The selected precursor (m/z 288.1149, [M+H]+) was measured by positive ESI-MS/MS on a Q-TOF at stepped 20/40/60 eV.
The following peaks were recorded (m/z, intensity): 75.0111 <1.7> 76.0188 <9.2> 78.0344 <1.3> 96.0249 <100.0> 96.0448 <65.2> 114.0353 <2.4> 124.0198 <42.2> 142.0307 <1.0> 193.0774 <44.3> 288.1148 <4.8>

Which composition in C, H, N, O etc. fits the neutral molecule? C15H14FN3O2
Suggested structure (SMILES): O=C(c1ccc(F)cn1)N1CCC(Oc2ccncc2)C1
